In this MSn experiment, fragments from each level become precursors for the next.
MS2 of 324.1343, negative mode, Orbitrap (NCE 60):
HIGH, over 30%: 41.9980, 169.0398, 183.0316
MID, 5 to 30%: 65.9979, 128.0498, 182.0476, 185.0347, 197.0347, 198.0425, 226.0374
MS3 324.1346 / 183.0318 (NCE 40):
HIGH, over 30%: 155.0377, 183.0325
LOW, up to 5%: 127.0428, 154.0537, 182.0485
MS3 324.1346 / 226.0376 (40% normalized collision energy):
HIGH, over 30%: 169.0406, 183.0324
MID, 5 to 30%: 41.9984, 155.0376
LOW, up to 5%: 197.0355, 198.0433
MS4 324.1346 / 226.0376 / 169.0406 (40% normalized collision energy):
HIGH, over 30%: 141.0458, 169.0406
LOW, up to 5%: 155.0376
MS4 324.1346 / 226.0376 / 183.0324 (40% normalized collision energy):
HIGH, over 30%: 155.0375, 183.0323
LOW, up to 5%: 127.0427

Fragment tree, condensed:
C18H18N3O3-, minus C7H13N2O gives C11H5NO2-
What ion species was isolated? [M-H]-. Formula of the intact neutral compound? C18H19N3O3. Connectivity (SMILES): COc1ccc2nccc(C(=O)Nc3cc(C(C)(C)C)no3)c2c1. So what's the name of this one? N-(3-tert-butyl-1,2-oxazol-5-yl)-6-methoxyquinoline-4-carboxamide.
